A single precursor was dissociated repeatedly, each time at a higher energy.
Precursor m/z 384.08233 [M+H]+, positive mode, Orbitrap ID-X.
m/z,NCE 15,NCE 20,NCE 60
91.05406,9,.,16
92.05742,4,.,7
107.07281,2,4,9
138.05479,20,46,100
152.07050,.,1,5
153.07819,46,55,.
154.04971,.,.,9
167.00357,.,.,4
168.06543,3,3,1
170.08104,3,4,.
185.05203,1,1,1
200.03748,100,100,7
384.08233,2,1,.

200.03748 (C8H10NO3S+) is most intense at low collision energy but is overtaken by 138.05479 (C7H8NO2+) at high collision energy.
- Main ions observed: 200.03748 C8H10NO3S+, 153.07819 C8H11NO2+, 138.05479 C7H8NO2+
- Elemental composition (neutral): C16H15F2N3O4S
- So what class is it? Benzimidazoles / Sulfinylbenzimidazoles
- Which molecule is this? pantoprazole
- Structure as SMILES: COc1ccnc(C[S+]([O-])c2nc3ccc(OC(F)F)cc3[nH]2)c1OC
